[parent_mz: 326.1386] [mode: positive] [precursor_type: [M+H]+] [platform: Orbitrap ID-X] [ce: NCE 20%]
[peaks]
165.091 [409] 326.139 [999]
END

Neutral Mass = 325.1314
Precursor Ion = C19H20NO4+
Formula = C19H19NO4
Rdbe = 11
Smiles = COc1ccc(CCNc2cc(=O)oc3ccccc23)cc1OC
Name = 4-{[2-(3,4-dimethoxyphenyl)ethyl]amino}-2H-chromen-2-one
